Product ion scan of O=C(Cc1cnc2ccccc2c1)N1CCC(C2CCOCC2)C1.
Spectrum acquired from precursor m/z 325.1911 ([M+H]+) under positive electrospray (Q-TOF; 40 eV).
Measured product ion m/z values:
{"productMz": [144.081,170.061,325.192,154.123,143.073,156.139,142.066,110.097,115.054], "i": [1.00,0.43,0.29,0.24,0.16,0.16,0.12,0.02,0.02]}
